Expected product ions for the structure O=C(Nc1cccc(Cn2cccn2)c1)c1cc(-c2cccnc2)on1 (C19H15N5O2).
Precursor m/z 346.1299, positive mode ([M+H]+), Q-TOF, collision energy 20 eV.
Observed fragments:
# m/z	Relative intensity	annotation
248.0822	7	C15H10N3O+
249.0900	18
250.0963	11	C15H12N3O+
278.0928	100	C16H12N3O2+
346.1296	27	C19H16N5O2+
